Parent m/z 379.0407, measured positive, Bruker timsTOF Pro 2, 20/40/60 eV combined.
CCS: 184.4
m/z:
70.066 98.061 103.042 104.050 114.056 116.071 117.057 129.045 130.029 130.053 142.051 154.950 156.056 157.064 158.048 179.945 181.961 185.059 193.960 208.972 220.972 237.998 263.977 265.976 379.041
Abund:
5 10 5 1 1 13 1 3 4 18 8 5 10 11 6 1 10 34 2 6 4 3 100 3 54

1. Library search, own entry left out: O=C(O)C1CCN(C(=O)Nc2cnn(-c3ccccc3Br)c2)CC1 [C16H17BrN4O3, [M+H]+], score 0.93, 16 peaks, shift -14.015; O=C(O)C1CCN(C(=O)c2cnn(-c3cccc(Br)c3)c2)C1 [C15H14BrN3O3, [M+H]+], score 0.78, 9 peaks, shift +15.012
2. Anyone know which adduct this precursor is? [M+H]+
3. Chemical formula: C15H15BrN4O3
4. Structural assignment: O=C(O)C1CCN(C(=O)Nc2cnn(-c3ccccc3Br)c2)C1
